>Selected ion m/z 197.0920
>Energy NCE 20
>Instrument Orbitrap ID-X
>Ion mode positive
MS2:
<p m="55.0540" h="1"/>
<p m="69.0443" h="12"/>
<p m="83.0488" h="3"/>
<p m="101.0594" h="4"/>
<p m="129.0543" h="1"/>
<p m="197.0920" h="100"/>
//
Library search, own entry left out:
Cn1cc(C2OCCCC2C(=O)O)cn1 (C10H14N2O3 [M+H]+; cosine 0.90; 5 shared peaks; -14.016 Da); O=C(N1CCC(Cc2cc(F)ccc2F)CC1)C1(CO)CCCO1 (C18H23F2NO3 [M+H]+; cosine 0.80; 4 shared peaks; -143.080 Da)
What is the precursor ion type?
[M+H]+
Formula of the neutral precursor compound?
C9H12N2O3
Looking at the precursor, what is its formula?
C9H13N2O3+
Fragment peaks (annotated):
101.0594 C5H9O2+, 69.0443 C3H5N2+
Which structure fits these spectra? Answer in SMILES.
O=C(O)C1CCC(Cn2ccnc2)O1
